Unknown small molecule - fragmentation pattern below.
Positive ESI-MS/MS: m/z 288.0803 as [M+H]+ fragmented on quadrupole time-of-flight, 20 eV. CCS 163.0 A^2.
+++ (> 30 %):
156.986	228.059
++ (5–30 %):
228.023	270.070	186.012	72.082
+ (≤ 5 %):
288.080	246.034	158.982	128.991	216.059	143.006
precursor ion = C13H16ClFNO3+
fragments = 228.059 C11H12ClFNO+, 228.023 C10H8ClFNO2+, 156.986 C7H3ClFO+
neutral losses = C2H4O2 (acetic acid) to 228.059
formula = C13H15ClFNO3
groups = carboxylic acid; amide; benzene ring; aryl fluoride; aryl chloride
smiles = CC(C)N(CCC(=O)O)C(=O)c1ccc(Cl)c(F)c1
